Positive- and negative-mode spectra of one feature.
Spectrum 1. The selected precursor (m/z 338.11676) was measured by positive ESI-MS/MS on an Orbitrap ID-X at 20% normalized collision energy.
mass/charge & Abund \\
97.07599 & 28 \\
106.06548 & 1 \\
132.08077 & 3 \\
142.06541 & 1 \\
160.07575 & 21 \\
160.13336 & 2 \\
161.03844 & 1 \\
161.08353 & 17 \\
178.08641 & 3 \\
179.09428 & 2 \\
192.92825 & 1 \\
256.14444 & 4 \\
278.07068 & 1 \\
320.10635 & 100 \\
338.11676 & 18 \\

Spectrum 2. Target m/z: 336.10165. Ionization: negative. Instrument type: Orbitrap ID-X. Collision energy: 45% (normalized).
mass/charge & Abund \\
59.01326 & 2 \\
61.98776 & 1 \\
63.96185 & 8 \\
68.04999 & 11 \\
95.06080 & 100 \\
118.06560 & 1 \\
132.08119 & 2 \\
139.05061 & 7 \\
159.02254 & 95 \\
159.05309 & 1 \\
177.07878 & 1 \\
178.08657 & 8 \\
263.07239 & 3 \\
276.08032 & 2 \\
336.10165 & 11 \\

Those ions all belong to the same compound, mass 337.1095 from 338.11676 as [M+H]+; 337.1089 from 336.10165 as [M-H]-.
{"formula": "C15H19N3O4S", "fragments": "from the [M-H]- precursor, 178.08657 C10H12NO2-, 159.02254 C5H7N2O2S-, 95.06080 C5H7N2-, 63.96185 O2S-", "smiles": "Cc1cnn(C)c1S(=O)(=O)Nc1ccc(CCCC(=O)O)cc1"}
